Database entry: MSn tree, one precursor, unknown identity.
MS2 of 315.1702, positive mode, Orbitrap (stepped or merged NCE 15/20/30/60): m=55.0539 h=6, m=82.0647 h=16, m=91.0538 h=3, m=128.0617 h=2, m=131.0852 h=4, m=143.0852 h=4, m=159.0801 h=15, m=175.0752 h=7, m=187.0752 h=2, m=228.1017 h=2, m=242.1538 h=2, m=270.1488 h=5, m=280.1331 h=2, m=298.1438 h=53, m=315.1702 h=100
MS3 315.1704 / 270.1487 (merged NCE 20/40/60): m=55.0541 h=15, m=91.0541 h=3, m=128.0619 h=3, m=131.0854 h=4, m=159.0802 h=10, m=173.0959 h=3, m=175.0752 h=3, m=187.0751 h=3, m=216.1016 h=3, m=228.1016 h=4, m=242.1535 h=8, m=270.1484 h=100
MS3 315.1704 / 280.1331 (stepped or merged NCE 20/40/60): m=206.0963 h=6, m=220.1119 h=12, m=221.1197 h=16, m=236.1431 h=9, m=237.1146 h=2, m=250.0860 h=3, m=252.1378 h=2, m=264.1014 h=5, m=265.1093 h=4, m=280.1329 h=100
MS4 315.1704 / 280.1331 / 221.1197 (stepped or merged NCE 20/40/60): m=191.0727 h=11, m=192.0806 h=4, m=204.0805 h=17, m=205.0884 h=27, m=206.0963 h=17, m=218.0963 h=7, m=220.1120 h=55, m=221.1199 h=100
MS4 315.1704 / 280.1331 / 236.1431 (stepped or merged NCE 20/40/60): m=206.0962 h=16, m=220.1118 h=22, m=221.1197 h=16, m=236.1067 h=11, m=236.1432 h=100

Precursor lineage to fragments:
C18H23N2O3+, minus CH3NO gives C17H20NO2+
C18H23N2O3+, minus H5NO gives C18H18NO2+, minus C2H3O2 gives C16H15N+
C18H23N2O3+, minus H5NO gives C18H18NO2+, minus CO2 gives C17H18N+
- Which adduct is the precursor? [M+H]+
- Formula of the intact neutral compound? C18H22N2O3
- Any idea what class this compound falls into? Phenylpropanoids and polyketides / Coumarins and derivatives
- Compound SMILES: Cc1ccc2c(CN3CCC(C(N)=O)CC3)cc(=O)oc2c1C
